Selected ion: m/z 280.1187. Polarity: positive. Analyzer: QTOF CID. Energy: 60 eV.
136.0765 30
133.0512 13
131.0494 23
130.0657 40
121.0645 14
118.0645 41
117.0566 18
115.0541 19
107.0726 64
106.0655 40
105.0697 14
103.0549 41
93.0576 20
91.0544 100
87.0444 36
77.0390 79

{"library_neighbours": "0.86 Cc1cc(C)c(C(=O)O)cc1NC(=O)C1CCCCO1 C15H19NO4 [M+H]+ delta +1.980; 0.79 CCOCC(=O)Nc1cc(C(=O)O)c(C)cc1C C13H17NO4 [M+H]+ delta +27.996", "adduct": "[M+H]+", "formula": "C14H17NO5", "fragments": "107.0726 C7H9N+; 91.0544 C7H7+; 77.0390 C6H5+", "rdbe": "7", "groups": "carboxylic acid; amide; benzene ring", "smiles": "Cc1cc(C)c(C(=O)O)cc1NC(=O)C1COCCO1", "name": "5-(1,4-dioxane-2-amido)-2,4-dimethylbenzoic acid"}
